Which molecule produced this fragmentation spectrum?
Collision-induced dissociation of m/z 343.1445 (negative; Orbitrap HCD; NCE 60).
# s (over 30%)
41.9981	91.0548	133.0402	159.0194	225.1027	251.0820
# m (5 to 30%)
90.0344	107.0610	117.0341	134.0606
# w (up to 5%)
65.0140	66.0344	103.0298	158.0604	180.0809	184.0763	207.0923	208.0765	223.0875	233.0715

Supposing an [M-H]- ion, M works out to 343.1445 + 1.0073 = 344.1518 Da.
Formula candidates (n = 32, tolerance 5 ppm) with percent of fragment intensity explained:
C12H18F2N8O2 -0.9 ppm, 100%
C22H20N2O2 -2.0 ppm, 100%
C13H22FN6O2P -2.4 ppm, 100%
Parsimony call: C22H20N2O2 (-2.0 ppm, RDBE 14) beats C12H18F2N8O2, which covers the fragments equally but needs more heteroatom kinds.
Sub-formulas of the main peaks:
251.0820 C15H11N2O2-, loss of toluene (C7H8)
225.1027 C14H13N2O-, loss of C8H6O
133.0402 C7H5N2O-, loss of C15H14O
91.0548 C7H7-, loss of C15H12N2O2
41.9981 CNO-, loss of C21H19NO; cyanate
Everything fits N(C(=O)c1ccccc1C)c1cccc(NC(=O)Cc2ccccc2)c1, a C22H20N2O2 molecule.
